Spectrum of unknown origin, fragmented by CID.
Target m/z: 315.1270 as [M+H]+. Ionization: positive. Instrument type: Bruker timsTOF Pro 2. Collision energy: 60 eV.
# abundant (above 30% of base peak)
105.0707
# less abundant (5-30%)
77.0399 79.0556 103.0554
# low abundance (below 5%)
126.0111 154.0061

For [M+H]+ the neutral molecule weighs 315.1270 - 1.0073 = 314.1197.
Of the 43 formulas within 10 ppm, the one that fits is C18H19ClN2O (+3.6 ppm, RDBE 10).
Assign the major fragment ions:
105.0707 C8H9+, loss of C10H11ClN2O
103.0554 C8H7+, loss of C10H13ClN2O
79.0556 C6H7+, loss of C12H13ClN2O
77.0399 C6H5+, loss of C12H15ClN2O; phenyl
Cleavage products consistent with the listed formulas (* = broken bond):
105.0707 *Cc1ccccc1C
103.0554 *Cc1ccccc1C
79.0556 *c1ccccc1*
77.0399 *c1ccccc1*
Best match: Cc1ccccc1CNc1ccc(C(=O)NC2CC2)c(Cl)c1 [C18H19ClN2O]
